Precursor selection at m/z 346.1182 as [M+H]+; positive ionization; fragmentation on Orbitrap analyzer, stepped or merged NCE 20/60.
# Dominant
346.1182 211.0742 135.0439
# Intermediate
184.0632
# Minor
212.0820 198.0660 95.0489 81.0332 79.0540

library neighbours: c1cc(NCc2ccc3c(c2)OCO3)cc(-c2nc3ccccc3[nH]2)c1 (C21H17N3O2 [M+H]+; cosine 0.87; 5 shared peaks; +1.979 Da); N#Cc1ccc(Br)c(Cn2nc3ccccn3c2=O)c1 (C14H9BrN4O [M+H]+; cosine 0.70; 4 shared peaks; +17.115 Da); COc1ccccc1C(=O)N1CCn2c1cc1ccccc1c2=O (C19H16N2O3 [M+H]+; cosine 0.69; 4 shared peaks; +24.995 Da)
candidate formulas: C12H25ClNO6P (+0.4 ppm), C12H16F5N3O3 (-0.8 ppm), C20H15N3O3 (-1.2 ppm), C15H24ClN3S2 (+2.6 ppm), C11H23NO9S (+4.6 ppm); 40 CHNOPSFCl formulas within 5 ppm
formula: C20H15N3O3
smiles: c1cnc2nc(-c3ccc(NCc4ccc5c(c4)OCO5)cc3)oc2c1
